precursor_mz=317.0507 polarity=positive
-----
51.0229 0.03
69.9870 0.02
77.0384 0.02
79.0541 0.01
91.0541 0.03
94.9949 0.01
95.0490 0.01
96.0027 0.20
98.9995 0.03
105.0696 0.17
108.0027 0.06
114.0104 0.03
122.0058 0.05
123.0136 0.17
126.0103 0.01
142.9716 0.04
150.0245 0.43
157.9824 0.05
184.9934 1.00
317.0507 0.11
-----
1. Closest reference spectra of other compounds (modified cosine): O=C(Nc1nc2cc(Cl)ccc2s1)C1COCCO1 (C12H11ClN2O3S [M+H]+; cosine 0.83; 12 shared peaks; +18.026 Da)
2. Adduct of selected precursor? [M+H]+
3. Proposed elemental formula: C16H13ClN2OS
4. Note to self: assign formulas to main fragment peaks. 184.9934 C7H6ClN2S+, 150.0245 C7H6N2S+, 105.0696 C8H9+
5. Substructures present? amide, benzene ring, thiazole, aryl chloride
6. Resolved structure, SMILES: O=C(CCc1ccccc1)Nc1nc2ccc(Cl)cc2s1
7. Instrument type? Orbitrap ID-X, MSn scans merged into one pseudo-MS2
8. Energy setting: merged NCE 20/30/40/60
